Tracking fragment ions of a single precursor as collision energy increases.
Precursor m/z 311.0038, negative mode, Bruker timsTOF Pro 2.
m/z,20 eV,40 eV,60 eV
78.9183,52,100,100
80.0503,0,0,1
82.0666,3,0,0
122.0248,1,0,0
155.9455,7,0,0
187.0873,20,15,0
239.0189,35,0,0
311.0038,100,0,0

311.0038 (C12H12BrN2O3-) is most intense at low collision energy but is overtaken by 78.9183 (Br-) at high collision energy.
Q: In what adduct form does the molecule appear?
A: [M-H]-
Q: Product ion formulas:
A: 239.0189 C10H12BrN2-; 187.0873 C11H11N2O-; 78.9183 Br-
Q: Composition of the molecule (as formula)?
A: C12H13BrN2O3
Q: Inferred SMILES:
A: O=C(O)C1CCCCN1C(=O)c1ccc(Br)cn1
